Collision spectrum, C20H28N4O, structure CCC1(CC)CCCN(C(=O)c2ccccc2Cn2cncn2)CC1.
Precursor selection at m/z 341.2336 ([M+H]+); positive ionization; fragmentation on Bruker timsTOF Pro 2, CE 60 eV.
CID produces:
strong (>30%): 146.061 [C9H8NO+] 91.055 [C7H7+] 119.050 [C8H7O+] 134.061 [C8H8NO+] 159.056
medium (5-30%): 116.050 [C8H6N+] 132.046 [C8H6NO+] 118.042 272.201 [C18H26NO+] 186.067 [C10H8N3O+] 228.139 [C15H18NO+] 160.076 [C10H10NO+]
Ion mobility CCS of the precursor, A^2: 188.4
